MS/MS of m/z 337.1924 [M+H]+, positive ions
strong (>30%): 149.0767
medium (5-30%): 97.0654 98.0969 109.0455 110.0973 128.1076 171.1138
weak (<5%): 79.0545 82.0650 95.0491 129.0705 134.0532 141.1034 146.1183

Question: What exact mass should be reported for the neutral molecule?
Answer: 336.1849
Question: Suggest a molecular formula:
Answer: C18H25FN2O3
Question: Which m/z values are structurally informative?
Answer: 109.0455 = fluorobenzyl
Question: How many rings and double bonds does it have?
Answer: 7
Question: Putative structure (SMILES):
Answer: CN(CC1(O)CCOCC1)C(=O)NC1CCCc2cc(F)ccc21
Question: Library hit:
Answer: 1-(6-fluoro-1,2,3,4-tetrahydronaphthalen-1-yl)-3-[(4-hydroxyoxan-4-yl)methyl]-3-methylurea
Question: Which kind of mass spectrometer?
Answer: Bruker timsTOF Pro 2
Question: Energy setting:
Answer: 40 eV
Question: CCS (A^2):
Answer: 183.0
